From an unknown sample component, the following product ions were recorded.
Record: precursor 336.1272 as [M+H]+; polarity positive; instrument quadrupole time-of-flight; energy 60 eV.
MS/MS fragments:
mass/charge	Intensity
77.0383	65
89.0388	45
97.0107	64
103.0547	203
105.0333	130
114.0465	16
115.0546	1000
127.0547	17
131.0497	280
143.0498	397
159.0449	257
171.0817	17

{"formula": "C17H21NO4S", "smiles": "CCOc1ccc(S(=O)(=O)NCC2CCCO2)c2ccccc12"}
